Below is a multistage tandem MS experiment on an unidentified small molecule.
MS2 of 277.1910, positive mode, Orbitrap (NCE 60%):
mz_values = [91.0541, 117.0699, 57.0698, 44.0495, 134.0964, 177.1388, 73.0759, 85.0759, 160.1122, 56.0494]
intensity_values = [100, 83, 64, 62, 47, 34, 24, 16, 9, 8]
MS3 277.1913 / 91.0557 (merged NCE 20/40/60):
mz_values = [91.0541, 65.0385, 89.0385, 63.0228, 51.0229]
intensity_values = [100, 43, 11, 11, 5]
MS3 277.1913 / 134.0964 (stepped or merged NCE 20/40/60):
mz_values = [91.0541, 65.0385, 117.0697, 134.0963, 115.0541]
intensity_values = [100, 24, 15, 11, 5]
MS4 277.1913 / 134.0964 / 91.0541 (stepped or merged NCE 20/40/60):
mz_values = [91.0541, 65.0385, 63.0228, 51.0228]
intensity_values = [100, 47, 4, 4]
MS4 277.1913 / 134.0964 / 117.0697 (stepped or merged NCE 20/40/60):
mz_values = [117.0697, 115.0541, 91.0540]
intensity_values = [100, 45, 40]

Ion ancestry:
C16H25N2O2+, minus C7H13NO2 gives C9H12N+, minus C2H5N gives C7H7+
C16H25N2O2+, minus C7H13NO2 gives C9H12N+, minus H3N gives C9H9+
ADDUCT: [M+H]+
FORMULA: C16H24N2O2
SMILES: CC(C)(C)OC(=O)N1CCNC(Cc2ccccc2)C1
NAME: 1-BOC-3-BENZYLPIPERAZINE
